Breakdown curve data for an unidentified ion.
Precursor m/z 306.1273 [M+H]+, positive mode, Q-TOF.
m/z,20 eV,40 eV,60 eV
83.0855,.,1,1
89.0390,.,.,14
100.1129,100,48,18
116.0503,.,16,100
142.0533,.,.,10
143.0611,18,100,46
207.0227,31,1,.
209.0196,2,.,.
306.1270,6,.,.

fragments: 207.0227 C9H7N2O2S+; 143.0611 C9H7N2+; 142.0533 C9H6N2+; 100.1129 C6H14N+
formula: C15H19N3O2S
smiles: C1CCCCN(S(=O)(=O)Nc2cccc3cccnc23)C1
